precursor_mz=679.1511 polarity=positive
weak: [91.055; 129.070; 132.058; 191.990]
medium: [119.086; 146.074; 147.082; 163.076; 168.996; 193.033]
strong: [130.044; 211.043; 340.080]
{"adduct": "[2M+H]+", "neutral_mass": "339.0711", "formula": "C14H17N3O3S2", "precursor_ion": "C28H35N6O6S4+", "fragments": "147.082 C10H11O+, 130.044 C4H8N3S+, 119.086 C9H11+, 91.055 C7H7+", "smiles": "CCc1nnc(NS(=O)(=O)c2cccc3c2OC(C)(C)C3)s1", "instrument": "Bruker timsTOF Pro 2", "collision_energy": "60 eV", "ccs": "239.1"}
